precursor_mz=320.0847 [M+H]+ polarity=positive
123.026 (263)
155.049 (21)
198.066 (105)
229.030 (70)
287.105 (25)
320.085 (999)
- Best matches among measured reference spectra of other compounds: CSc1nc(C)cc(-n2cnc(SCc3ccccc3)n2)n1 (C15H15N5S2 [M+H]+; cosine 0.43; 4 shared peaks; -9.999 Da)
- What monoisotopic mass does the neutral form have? 319.0779
- Possible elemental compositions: C10H9N9O4 (-1.0 ppm), C18H13N3OS (-1.6 ppm), C8H19FN3O5PS (+2.2 ppm), C9H21NO7S2 (+4.6 ppm); 31 CHNOPSFCl formulas within 5 ppm
- Give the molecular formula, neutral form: C18H13N3OS
- Parent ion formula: C18H14N3OS+
- Can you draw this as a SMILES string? O=c1c2ccccc2nc2ccc(SCc3ccccc3)nn12
- Name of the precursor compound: 2-(benzylsulfanyl)-10H-pyridazino[6,1-b]quinazolin-10-one
- Instrument: Orbitrap ID-X
- Energy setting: NCE 20%
